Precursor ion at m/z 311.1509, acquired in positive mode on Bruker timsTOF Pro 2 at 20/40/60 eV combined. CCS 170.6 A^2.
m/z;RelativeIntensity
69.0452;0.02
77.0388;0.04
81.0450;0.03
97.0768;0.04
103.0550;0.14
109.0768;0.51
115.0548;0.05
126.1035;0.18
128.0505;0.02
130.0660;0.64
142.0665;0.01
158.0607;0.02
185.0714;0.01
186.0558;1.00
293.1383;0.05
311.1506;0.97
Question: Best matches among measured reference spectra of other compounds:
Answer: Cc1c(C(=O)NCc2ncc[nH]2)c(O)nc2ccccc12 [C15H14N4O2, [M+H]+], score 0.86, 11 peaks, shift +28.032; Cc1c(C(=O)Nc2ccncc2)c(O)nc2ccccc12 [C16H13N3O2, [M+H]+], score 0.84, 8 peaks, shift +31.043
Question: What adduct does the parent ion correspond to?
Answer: [M+H]+
Question: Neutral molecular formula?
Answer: C17H18N4O2
Question: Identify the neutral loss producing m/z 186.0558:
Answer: C6H11N3
Question: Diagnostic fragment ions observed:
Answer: 77.0388 = phenyl
Question: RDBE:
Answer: 11
Question: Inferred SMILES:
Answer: Cc1c(C(=O)NCC(C)c2ncc[nH]2)c(O)nc2ccccc12
